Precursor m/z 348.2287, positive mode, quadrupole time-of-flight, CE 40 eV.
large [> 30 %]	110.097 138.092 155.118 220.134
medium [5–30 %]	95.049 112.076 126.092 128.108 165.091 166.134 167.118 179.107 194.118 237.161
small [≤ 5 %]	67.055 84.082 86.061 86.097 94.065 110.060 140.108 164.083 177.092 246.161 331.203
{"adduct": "[M+H]+", "formula": "C19H29N3O3", "smiles": "c1c2c(cc(OC)c1OC)CN(CCNC(=O)C1CCCC1N)CC2"}
